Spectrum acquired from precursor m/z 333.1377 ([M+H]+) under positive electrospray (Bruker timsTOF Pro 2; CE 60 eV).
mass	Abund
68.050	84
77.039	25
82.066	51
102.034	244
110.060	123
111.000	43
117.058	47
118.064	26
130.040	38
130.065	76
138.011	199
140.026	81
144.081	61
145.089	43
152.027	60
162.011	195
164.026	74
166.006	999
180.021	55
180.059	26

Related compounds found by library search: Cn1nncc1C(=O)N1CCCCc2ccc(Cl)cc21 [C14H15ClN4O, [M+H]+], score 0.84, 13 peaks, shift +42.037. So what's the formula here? C18H21ClN2O2. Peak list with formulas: 166.006 C8H5ClNO+; 162.011 C9H5ClN+; 138.011 C7H5ClN+; 110.060 C6H8NO+; 102.034 C7H4N+. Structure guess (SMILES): Cc1noc(C)c1CCC(=O)N1CCCCc2cc(Cl)ccc21.
